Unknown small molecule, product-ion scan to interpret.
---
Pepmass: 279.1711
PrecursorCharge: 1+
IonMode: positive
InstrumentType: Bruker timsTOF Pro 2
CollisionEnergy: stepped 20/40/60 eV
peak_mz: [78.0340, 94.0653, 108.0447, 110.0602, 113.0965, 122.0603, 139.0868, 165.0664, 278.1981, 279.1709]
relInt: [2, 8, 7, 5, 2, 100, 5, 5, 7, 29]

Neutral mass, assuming [M+H]+: 279.1711 - 1.0073 = 278.1638 Da.
Accurate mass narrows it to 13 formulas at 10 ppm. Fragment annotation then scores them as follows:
C8H22N8OS +0.3 ppm, 18%
C15H22N2O3 +2.8 ppm, 95%
C13H19FN6 -6.1 ppm, 7%
C9H23N6O2P +6.5 ppm, 15%
C8H19FN8O2 +8.4 ppm, 15%
Best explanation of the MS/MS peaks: C15H22N2O3 (+2.8 ppm, RDBE 6).
Going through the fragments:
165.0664 C8H9N2O2+, loss of C7H14O
139.0868 C7H11N2O+, loss of C8H12O2
122.0603 C7H8NO+, loss of C8H15NO2
110.0602 C6H8NO+, loss of C9H15NO2
108.0447 C6H6NO+, loss of C9H17NO2
94.0653 C6H8N+, loss of C9H15NO3
Parts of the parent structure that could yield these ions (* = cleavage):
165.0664 *C(=O)NCc1ccc(OC)nc1
139.0868 *NCc1ccc(OC)nc1
122.0603 *Cc1ccc(OC)nc1
110.0602 *c1ccc(OC)nc1
Assigned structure N(Cc1ccc(OC)nc1)C(=O)C1CCCOC1CC; molecular formula C15H22N2O3.
